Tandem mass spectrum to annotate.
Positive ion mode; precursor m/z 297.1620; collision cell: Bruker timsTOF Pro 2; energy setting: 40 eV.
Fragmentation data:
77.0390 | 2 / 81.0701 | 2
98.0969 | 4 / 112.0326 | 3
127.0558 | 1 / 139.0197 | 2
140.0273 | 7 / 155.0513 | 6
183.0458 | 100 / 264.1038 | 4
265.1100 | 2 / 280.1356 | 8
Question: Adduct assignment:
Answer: [M+H]+
Question: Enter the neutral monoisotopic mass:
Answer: 296.1536
Question: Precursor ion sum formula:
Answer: C15H22FN2O3+
Question: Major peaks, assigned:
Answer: 280.1356 C15H19FNO3+, 183.0458 C9H8FO3+, 155.0513 C8H8FO2+, 140.0273 C7H5FO2+, 98.0969 C6H12N+
Question: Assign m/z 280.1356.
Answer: C15H19FNO3+
Question: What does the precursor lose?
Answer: H3N (ammonia) to 280.1356
Question: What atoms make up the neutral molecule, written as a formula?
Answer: C15H21FN2O3
Question: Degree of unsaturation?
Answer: 6
Question: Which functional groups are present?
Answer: amide; methoxy; primary amine; benzene ring; piperidine; aryl fluoride
Question: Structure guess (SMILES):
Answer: c1(F)cc(OC)c(OC)cc1C(=O)N1CCCCC1CN
